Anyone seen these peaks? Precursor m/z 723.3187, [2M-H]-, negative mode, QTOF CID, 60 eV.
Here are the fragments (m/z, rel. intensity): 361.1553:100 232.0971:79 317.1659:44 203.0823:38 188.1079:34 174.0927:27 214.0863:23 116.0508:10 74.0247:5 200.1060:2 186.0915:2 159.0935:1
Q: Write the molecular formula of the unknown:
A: C22H22N2O3
Q: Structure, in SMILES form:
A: O=C(NC(Cc1c[nH]c2ccccc12)C(=O)O)C1CCc2ccccc2C1
